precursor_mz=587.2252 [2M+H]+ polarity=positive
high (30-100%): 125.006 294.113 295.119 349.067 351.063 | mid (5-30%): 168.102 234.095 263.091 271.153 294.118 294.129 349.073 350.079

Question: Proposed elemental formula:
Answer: C15H19NO3S
Question: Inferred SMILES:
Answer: COC(=O)C1C2CCCC2CN1C(=O)c1sccc1C
Question: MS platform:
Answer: Bruker timsTOF Pro 2
Question: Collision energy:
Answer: stepped 20/40/60 eV
Question: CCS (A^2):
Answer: 226.7
